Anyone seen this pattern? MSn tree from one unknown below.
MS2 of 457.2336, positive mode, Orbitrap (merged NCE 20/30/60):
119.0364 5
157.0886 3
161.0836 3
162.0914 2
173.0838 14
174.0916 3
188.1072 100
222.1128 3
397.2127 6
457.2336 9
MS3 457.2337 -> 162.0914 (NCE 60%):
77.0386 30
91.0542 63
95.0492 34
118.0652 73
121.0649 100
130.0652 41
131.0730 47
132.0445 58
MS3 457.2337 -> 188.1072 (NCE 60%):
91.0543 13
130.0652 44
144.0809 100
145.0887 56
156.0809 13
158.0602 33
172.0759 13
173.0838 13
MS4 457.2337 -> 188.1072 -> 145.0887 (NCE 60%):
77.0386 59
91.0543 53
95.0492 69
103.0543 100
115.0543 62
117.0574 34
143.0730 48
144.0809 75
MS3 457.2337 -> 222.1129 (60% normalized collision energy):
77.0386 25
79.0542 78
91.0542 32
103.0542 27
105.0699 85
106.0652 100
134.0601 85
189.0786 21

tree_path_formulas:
C25H33N2O6+ -(C15H21NO5)-> C10H12NO+
C25H33N2O6+ -(C13H19NO5)-> C12H14NO+ -(C2H3O)-> C10H11N+
C25H33N2O6+ -(C13H17NO3)-> C12H16NO3+
What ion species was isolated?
[M+H]+
Determine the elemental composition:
C25H32N2O6
Compound:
Vindoline
SMILES:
CCC12C=CCN3CCC4(c5ccc(OC)cc5N(C)C4C(O)(C(=O)OC)C1OC(C)=O)C32
